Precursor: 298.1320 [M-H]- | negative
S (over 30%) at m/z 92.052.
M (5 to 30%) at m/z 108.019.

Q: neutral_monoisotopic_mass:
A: 299.1382
Q: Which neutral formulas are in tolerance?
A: C10H20F3N5S (+0.4 ppm), C15H17N5O2 (+3.5 ppm), C11H22FNO7 (+4.2 ppm); 26 CHNOPSFCl formulas within 10 ppm
Q: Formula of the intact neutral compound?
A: C15H17N5O2
Q: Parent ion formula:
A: C15H16N5O2-
Q: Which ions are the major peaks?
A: 108.019 C4H2N3O-, 92.052 C6H6N-
Q: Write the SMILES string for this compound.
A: O=C(Nc1ccccc1)C1CCCN1C(=O)Nc1cn[nH]c1
Q: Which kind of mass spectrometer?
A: Bruker timsTOF Pro 2
Q: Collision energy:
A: 60 eV
Q: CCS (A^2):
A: 171.7
